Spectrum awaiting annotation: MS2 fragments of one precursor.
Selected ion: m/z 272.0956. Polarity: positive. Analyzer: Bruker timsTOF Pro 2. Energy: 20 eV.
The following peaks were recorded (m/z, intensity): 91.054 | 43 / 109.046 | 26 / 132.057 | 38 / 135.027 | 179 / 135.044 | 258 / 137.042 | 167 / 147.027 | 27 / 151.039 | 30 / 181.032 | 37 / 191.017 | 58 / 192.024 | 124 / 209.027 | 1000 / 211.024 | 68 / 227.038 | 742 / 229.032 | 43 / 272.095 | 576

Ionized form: [M+H]+. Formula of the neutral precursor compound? C12H17NO4S. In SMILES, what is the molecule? C(C)(C)c1ccc(C(=O)O)cc1S(=O)(=O)N(C)C.
